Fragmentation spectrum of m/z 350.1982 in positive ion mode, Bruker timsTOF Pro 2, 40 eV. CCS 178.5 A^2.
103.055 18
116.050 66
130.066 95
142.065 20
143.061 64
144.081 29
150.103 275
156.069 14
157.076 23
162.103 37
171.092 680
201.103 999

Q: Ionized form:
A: [M+H]+
Q: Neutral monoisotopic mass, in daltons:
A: 349.1903
Q: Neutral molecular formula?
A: C20H23N5O
Q: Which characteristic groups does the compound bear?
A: tertiary amine, nitrile, benzene ring, morpholine
Q: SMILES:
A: N#Cc1cccc(C2CN(Cc3nnc(C4CC4)n3C3CC3)CCO2)c1
Q: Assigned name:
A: 3-{4-[(4,5-dicyclopropyl-4H-1,2,4-triazol-3-yl)methyl]morpholin-2-yl}benzonitrile
